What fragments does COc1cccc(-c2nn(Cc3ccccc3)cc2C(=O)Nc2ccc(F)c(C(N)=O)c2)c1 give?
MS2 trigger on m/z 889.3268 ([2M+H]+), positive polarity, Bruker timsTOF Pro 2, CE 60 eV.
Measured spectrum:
**s [>30%]** 291.114
**m [5-30%]** 91.055 [C7H7+] 201.067 265.134
